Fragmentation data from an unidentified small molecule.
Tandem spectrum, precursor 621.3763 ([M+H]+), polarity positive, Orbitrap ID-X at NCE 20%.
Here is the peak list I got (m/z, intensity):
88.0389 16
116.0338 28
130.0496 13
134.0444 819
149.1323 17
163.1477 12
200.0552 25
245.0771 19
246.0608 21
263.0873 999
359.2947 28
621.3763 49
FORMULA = C33H52N2O9
GROUPS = carboxylic acid; ester; amide; primary amine; steroid-type tetracycle
SMILES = CC(CCC(=O)O)C1CCC2C3CCC4CC(OC(=O)C(CC(=O)O)NC(=O)CCC(N)C(=O)O)CCC4(C)C3CCC12C
NAME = GSTO-IN-2
